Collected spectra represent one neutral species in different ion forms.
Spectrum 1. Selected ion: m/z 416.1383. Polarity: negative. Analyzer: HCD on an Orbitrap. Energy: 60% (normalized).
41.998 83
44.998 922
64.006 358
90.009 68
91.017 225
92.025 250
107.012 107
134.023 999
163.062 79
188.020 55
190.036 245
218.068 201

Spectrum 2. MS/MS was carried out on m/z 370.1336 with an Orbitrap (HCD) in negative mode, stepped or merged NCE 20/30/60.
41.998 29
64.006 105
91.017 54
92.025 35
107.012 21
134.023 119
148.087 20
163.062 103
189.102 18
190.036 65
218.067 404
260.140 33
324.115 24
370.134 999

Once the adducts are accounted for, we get 371.1401 from 416.1383 as [M+HCOO]-, 371.1409 from 370.1336 as [M-H]-.
So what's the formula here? C18H21N5O2S
Q: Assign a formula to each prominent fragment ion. from the [M+HCOO]- precursor, 218.068 C9H8N5O2-; 190.036 C7H4N5O2-; 163.062 C7H7N4O-; 134.023 C5H2N4O-; 41.998 CNO-
Write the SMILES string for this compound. CCOc1nccn2c(CNC(=O)C3(c4cccs4)CCCC3)nnc12
